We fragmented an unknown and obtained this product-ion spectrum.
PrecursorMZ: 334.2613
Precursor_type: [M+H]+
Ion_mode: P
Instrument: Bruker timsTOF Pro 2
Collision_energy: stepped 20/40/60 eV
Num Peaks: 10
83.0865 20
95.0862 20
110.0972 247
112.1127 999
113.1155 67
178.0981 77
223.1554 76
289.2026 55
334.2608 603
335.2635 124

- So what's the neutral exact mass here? 333.2529
- Give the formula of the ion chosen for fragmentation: C18H32N5O+
- Label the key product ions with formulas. 289.2026 C16H25N4O+, 223.1554 C11H19N4O+, 178.0981 C9H12N3O+, 112.1127 C7H14N+, 110.0972 C7H12N+
- Note: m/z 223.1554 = C11H19N4O+
- what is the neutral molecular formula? C18H31N5O
- Output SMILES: CC1CC(CN2CCC(c3nc(C(=O)N(C)C)c[nH]3)CC2)CCN1
